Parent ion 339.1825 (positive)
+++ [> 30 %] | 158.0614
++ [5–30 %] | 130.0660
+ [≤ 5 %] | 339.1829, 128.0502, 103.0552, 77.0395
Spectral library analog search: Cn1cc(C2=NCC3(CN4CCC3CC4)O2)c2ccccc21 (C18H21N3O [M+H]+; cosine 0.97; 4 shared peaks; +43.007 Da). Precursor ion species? [M+H]+. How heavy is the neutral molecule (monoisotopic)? 338.1743. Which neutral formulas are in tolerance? C13H28Cl2N6 (-0.1 ppm), C19H22N4O2 (+2.8 ppm), C11H23F5N4O2 (+3.3 ppm), C11H27ClN8S (-4.6 ppm), C12H27FN6S2 (+8.7 ppm); 37 CHNOPSFCl formulas within 10 ppm. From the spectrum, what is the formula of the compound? C19H22N4O2. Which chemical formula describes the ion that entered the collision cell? C19H23N4O2+. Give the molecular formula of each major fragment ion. 158.0614 C10H8NO+; 130.0660 C9H8N+. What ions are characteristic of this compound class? 130.0660 = indolylmethyl (quinolinium). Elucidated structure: Cc1nc(C2(NC(=O)c3cn(C)c4ccccc34)CCCCC2)no1. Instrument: Bruker timsTOF Pro 2. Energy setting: stepped 20/40/60 eV.
